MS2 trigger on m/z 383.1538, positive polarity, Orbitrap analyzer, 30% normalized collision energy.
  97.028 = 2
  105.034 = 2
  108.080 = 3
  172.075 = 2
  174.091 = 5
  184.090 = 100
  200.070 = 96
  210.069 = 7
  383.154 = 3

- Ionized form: [M+H]+
- Top-ranked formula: C20H22N4O2S
- Fragment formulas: 210.069 C9H12N3OS+; 200.070 C12H10NO2+; 184.090 C8H14N3S+
- Structure, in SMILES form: Cc1oc(-c2ccccc2)nc1CC(=O)Nc1ncc(C2CCNCC2)s1
